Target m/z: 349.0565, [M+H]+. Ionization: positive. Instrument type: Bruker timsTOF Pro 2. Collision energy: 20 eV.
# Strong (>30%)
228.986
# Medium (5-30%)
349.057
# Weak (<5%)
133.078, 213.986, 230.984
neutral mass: 348.0485
formula: C13H18BrFN2O3
name: 1-[(3-bromo-4,5-dimethoxyphenyl)methyl]-3-(3-fluoropropyl)urea
smiles: COc1cc(CNC(=O)NCCCF)cc(Br)c1OC
